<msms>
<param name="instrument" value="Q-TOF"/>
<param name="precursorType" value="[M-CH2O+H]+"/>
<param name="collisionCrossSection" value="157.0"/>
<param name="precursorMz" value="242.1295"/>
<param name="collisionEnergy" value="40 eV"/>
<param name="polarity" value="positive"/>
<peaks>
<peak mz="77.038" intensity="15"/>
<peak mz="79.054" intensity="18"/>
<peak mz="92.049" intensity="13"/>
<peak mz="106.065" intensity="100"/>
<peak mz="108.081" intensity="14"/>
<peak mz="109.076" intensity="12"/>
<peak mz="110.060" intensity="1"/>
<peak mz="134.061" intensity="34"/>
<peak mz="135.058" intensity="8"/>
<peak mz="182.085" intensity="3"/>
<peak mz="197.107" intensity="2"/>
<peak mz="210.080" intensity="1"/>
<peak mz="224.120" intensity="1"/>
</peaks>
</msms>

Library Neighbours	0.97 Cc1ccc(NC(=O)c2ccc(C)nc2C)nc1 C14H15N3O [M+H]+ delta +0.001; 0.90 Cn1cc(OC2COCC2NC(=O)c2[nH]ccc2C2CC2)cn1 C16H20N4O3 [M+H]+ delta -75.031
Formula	C15H17N3O2
Fragments	134.061 C8H8NO+; 109.076 C6H9N2+; 108.081 C7H10N+; 106.065 C7H8N+; 92.049 C6H6N+; 79.054 C6H7+; 77.038 C6H5+
Diagnostic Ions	77.038 = phenyl
Name	2-{[(2-methoxypyridin-3-yl)methyl]amino}-2-phenylacetamide
Smiles	COc1ncccc1CNC(C(N)=O)c1ccccc1
